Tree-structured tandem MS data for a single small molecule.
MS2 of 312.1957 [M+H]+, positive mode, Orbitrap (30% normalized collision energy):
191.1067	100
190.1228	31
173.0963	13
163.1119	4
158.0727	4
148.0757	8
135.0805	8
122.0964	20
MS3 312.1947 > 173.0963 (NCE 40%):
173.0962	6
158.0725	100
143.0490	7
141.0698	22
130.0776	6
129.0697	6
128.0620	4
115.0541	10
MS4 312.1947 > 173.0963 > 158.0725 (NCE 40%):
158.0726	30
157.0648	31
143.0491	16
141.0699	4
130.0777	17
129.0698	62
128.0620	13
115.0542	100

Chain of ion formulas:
C20H26NO2+ -(C8H13NO)-> C12H13O+ -(CH3)-> C11H10O+
Chemical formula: C20H25NO2. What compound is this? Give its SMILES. c1(CCCC(=O)Nc2cc(C)ccc2C)ccc(OC)c(C)c1.
